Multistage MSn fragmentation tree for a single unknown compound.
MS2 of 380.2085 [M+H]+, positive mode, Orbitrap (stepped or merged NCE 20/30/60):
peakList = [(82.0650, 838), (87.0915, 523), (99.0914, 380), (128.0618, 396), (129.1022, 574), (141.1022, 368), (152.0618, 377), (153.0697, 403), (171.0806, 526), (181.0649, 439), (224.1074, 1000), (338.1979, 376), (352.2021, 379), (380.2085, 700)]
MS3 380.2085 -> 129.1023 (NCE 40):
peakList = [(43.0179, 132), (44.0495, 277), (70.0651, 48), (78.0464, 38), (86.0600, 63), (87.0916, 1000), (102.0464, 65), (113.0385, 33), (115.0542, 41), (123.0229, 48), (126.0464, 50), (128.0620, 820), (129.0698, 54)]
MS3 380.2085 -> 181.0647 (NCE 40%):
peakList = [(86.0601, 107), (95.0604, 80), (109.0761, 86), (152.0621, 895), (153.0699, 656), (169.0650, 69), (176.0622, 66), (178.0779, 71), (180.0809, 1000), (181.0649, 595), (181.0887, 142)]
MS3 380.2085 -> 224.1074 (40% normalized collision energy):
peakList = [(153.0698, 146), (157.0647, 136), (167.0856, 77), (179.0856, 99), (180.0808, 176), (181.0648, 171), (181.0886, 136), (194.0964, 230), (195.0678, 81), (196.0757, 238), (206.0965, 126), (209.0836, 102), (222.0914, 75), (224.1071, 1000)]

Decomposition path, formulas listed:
C21H26N5O2+ -(C15H13N3O)-> C6H13N2O+
1. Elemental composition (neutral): C21H25N5O2
2. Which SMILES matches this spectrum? CC(=O)N1CCN(Cc2cn(CCOc3cccc4ccccc34)nn2)CC1
